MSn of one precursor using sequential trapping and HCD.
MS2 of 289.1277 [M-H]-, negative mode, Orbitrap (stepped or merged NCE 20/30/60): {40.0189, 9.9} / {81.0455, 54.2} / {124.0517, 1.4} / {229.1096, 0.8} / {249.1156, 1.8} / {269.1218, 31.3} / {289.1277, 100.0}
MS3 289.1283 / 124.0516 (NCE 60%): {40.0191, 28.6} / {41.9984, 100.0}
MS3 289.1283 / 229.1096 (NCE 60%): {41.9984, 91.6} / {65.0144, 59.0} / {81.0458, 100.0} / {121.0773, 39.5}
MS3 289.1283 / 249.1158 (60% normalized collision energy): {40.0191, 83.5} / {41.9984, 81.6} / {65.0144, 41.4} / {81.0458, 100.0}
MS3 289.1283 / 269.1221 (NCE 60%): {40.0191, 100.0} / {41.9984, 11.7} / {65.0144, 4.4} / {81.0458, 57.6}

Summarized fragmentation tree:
C12H16F3N4O-, minus C7H10F3N gives C5H6N3O-
C12H16F3N4O-, minus F3H3 gives C12H13N4O-
C12H16F3N4O-, minus F2H2 gives C12H14FN4O-
C12H16F3N4O-, minus FH gives C12H15F2N4O-
What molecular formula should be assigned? C12H17F3N4O. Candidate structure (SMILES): Cc1cc(C(=O)NCC2CCN(CC(F)(F)F)C2)n[nH]1.
